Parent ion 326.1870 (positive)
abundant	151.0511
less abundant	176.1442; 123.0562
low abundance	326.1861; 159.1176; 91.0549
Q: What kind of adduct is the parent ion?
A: [M+H]+
Q: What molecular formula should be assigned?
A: C19H23N3O2
Q: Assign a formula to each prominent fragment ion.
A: 176.1442 C12H18N+, 151.0511 C7H7N2O2+, 123.0562 C6H7N2O+
Q: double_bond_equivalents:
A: 10
Q: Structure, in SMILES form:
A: Cc1ccc(=O)n(CC(=O)NCC2(Cc3ccccc3)CCC2)n1
Q: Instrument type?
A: Bruker timsTOF Pro 2
Q: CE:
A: 20 eV
Q: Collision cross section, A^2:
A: 174.8
